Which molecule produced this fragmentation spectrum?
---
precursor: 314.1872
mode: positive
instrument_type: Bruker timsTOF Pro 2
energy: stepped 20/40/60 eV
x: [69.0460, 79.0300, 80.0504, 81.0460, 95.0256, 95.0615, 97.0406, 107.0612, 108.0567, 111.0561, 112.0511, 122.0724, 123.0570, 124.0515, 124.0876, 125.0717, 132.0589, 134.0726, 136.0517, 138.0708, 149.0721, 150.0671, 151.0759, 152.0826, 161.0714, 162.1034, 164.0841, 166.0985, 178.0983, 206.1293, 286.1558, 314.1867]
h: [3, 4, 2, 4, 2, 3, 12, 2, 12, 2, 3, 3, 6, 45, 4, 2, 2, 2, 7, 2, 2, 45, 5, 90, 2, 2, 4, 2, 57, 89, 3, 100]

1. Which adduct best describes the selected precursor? [M+H]+
2. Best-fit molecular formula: C18H23N3O2
3. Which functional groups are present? benzene ring, piperidine
4. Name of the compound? 2-ethoxy-3-[4-(4-methylphenoxy)piperidin-1-yl]pyrazine
5. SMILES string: CCOc1nccnc1N1CCC(Oc2ccc(C)cc2)CC1
